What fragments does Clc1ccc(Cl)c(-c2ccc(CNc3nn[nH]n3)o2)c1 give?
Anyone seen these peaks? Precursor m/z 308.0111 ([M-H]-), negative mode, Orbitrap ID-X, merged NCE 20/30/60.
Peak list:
High (>30%): [308.0104; 264.9931; 83.0231]
Mid (5-30%): [229.0165; 224.9869; 168.9610; 119.0244; 42.0093]
